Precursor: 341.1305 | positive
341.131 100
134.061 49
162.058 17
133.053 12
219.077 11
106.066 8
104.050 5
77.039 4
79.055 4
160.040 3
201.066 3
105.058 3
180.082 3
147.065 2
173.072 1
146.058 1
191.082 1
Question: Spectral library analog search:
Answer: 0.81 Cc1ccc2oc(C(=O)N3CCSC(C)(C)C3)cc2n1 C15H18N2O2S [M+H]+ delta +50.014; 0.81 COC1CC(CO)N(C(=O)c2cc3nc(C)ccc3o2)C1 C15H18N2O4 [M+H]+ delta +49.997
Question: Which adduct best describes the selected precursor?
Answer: [M+H]+
Question: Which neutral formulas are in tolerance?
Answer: C16H24ClF3S (-2.1 ppm), C19H17FN2O3 (+2.7 ppm), C19H17F5 (-5.3 ppm), C14H17F5N2O2 (+6.5 ppm); 71 CHNOPSFCl formulas within 10 ppm
Question: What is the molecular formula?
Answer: C19H17FN2O3
Question: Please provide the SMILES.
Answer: Cc1ccc2oc(C(=O)N3CC(O)CC3c3cccc(F)c3)cc2n1
Question: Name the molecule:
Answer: 5-(3-fluorophenyl)-1-{5-methylfuro[3,2-b]pyridine-2-carbonyl}pyrrolidin-3-ol
Question: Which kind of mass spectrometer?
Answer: Bruker timsTOF Pro 2
Question: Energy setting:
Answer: 20/40/60 eV combined
Question: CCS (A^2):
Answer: 178.7
